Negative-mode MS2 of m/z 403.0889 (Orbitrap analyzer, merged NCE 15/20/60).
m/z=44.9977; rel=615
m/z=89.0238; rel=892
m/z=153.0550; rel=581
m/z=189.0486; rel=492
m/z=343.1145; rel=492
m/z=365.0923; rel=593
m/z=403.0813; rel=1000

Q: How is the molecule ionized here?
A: [M+Cl]-
Q: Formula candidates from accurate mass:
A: C20H20N2O3S (+0.1 ppm), C13H25F4O3PS (-0.9 ppm), C9H23ClF2N6O3S (-3.8 ppm); 61 CHNOPSFCl formulas within 5 ppm
Q: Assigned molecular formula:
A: C20H20N2O3S
Q: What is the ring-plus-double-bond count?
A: 12
Q: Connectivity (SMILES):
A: COc1cc(NC(=O)NCc2ccccc2-c2ccsc2)cc(OC)c1
